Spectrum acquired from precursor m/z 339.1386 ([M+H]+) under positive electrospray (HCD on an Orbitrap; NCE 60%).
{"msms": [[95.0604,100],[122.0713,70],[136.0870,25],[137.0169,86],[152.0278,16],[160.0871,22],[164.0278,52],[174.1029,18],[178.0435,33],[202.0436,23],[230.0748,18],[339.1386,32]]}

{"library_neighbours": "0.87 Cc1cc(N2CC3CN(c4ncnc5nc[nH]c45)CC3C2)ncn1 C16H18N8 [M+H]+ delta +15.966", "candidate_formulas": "C17H18N6S (-0.1 ppm), C16H28ClFS2 (+2.4 ppm), C14H24F2N2OS2 (+4.5 ppm); 32 CHNOPSFCl formulas within 5 ppm", "formula": "C17H18N6S", "fragments": "137.0169 C6H5N2S+, 122.0713 C6H8N3+, 95.0604 C5H7N2+", "smiles": "Cc1cncnc1N1CC2CN(c3nc4cnccc4s3)CC2C1"}
